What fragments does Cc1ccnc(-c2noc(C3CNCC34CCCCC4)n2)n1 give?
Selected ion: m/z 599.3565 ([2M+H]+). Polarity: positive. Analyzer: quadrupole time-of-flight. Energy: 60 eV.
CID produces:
> mz=135.067; rel_int=0.14
> mz=138.128; rel_int=0.04
> mz=166.123; rel_int=0.06
> mz=189.079; rel_int=0.03
> mz=257.140; rel_int=0.21
> mz=271.156; rel_int=0.27
> mz=300.182; rel_int=1.00
Ion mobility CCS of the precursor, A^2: 246.4
